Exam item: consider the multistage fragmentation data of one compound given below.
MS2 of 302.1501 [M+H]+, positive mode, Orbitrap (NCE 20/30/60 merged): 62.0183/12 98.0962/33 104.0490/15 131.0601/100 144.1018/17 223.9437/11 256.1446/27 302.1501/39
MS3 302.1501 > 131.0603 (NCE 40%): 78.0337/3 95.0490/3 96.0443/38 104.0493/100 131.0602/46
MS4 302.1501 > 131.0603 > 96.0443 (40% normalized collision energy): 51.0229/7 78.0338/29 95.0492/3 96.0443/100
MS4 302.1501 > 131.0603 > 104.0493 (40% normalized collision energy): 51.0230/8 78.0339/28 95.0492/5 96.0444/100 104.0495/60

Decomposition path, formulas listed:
C16H20N3O3+ -(C8H13NO3)-> C8H7N2+ -(CHN)-> C7H6N+
FORMULA	C16H19N3O3
SMILES	CC1(C(=O)O)CCCN(C(=O)Cc2cnn3ccccc23)C1
